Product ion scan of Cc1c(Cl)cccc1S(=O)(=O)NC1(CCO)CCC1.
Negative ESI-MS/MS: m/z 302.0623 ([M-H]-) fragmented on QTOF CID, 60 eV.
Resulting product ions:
[63.962,100%],[188.978,20%],[139.033,14%],[125.017,11%],[203.989,8%],[115.054,8%],[78.973,6%],[203.992,6%]
CCS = 163.6
